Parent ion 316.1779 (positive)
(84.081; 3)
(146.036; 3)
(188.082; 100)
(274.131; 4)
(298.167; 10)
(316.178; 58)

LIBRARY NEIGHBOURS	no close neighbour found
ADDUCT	[M+H]+
FORMULA	C16H21N5O2
FRAGMENTS	298.167 C16H20N5O+; 274.131 C13H16N5O2+; 188.082 C10H10N3O+; 146.036 C7H4N3O+
NEUTRAL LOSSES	H2O (water) to 298.167; C3H6 (propene) to 274.131
SMILES	CC(C)n1ncc2cc(C(=O)NC3CCCCNC3=O)cnc21
NAME	N-(2-oxoazepan-3-yl)-1-(propan-2-yl)-1H-pyrazolo[3,4-b]pyridine-5-carboxamide
INSTRUMENT	Bruker timsTOF Pro 2
COLLISION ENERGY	20 eV
